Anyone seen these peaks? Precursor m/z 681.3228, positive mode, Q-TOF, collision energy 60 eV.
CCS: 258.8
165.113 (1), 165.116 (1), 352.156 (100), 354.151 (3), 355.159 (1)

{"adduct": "[2M+Na]+", "formula": "C16H27NO4S", "precursor_ion": "C32H54N2NaO8S2+", "rdbe": "4", "smiles": "CC1(CS(=O)(=O)N2CCC3(C(=O)O)CCCC23)CCCCC1"}
